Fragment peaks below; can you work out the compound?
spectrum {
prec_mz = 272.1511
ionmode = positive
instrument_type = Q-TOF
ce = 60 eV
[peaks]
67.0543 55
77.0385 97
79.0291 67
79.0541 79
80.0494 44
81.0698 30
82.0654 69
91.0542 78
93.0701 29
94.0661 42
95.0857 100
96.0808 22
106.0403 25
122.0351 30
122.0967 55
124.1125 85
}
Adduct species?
[M+H]+
Identify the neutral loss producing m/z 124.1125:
C6H4N4O
Based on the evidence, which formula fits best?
C14H17N5O
double_bond_equivalents:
9
Structure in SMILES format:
c1cc(-c2noc(C34CCCCC3NCC4)n2)ncn1
